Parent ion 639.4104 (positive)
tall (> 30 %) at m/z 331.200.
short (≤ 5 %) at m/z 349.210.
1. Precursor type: [2M+Na]+
2. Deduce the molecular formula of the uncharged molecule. C17H28N2O3
3. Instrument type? Bruker timsTOF Pro 2
4. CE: 40 eV
5. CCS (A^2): 239.4
